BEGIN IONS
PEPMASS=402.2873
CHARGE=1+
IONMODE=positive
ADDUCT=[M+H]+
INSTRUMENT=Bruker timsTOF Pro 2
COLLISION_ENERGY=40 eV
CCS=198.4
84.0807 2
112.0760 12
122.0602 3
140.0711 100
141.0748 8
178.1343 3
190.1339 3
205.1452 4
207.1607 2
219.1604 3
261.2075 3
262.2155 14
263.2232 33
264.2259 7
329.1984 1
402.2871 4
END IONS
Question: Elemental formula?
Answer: C22H35N5O2
Question: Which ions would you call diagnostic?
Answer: 84.0807 = tetrahydropyridinium (piperidine type)
Question: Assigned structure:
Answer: Cc1cc(CN(CC(C)C)C(=O)C2CCN(C)C(=O)C2)nc(N2CCCCC2)n1
